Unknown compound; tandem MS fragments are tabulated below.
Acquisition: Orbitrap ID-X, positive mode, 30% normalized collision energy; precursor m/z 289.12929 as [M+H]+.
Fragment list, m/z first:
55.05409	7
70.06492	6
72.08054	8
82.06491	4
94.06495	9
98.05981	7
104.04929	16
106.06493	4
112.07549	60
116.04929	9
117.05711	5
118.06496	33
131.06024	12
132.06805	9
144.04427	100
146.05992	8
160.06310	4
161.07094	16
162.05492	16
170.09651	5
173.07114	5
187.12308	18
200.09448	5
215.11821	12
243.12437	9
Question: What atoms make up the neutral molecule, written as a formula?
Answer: C14H16N4O3
Question: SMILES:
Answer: O=C(O)C(NC(=O)c1cn(-c2ccccc2)nn1)C(C)C
